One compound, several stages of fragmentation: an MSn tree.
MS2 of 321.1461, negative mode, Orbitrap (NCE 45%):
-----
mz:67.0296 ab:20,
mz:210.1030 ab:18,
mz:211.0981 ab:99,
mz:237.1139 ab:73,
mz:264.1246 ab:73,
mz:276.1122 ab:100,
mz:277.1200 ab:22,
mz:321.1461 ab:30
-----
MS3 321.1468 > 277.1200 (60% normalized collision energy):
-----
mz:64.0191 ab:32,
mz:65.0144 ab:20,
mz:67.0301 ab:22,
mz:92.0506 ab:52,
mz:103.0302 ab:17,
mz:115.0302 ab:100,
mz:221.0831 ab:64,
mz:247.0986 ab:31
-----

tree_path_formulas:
C17H17N6O- -(C2H4O)-> C15H13N6-
1. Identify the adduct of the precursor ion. [M-H]-
2. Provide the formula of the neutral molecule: C17H18N6O
3. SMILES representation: OCCn1cc(Nc2nc(-c3cccnc3)nc3c2CCC3)cn1
